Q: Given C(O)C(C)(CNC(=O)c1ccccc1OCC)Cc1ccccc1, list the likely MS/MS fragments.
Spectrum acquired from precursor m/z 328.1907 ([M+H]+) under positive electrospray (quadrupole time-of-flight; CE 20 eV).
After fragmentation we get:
121.065 11 C8H9O+
145.102 4 C11H13+
149.060 100 C9H9O2+
162.128 14 C11H16N+
167.071 2
310.180 6 C20H24NO2+
328.191 48 C20H26NO3+
